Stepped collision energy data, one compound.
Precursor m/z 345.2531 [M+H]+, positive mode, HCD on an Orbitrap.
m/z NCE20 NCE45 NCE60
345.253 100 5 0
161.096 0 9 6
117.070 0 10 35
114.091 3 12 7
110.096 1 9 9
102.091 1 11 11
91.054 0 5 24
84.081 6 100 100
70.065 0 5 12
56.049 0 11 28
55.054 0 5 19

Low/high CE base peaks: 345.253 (C21H33N2O2+) / 84.081 (C5H10N+).
FRAGMENTS	117.070 C9H9+, 114.091 C6H12NO+, 102.091 C5H12NO+, 91.054 C7H7+, 84.081 C5H10N+, 70.065 C4H8N+, 56.049 C3H6N+, 55.054 C4H7+
FORMULA	C21H32N2O2
SMILES	COC1CCN(C2CCN(C(=O)CCCCc3ccccc3)CC2)C1
